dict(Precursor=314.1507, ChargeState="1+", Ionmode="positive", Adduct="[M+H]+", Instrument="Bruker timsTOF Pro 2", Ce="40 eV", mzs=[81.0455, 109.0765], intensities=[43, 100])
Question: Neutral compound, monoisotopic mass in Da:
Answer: 313.1426
Question: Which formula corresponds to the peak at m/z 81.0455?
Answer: C4H5N2+
Question: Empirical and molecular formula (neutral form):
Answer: C17H19N3O3
Question: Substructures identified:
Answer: carboxylic acid; tertiary amine; benzene ring; furan; pyrazole
Question: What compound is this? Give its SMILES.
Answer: CCn1cc(CN(C)Cc2c(C(=O)O)oc3ccccc23)cn1
